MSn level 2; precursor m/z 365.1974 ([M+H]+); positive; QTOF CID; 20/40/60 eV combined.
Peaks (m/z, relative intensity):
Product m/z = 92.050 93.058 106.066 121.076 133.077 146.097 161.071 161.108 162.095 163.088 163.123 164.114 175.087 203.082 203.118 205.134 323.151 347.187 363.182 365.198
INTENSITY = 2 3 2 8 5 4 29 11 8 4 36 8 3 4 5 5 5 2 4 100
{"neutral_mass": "364.1899", "precursor_ion": "C21H25N4O2+", "fragments": "323.151 C18H19N4O2+; 163.123 C10H15N2+; 161.108 C10H13N2+; 161.071 C9H9N2O+; 121.076 C7H9N2+", "formula": "C21H24N4O2", "rdbe": "12", "groups": "amide, aniline nitrogen, nitrile, benzene ring, pyridine, pyrrolidine", "smiles": "Cc1[nH]c(=O)c(C#N)c(C)c1CCC(=O)Nc1cccc(N2CCCC2)c1"}
